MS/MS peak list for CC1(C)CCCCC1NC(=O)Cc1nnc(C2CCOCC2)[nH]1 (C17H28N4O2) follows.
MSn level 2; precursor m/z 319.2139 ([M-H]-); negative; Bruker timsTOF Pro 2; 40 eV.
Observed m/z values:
- large: 166.098 [C8H12N3O-], 136.088 [C7H10N3-]
- medium: 148.088 [C8H10N3-], 121.064 [C8H9O-], 319.215 [C17H27N4O2-]
- small: 164.083 [C8H10N3O-]
Ion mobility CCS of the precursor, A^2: 186.4
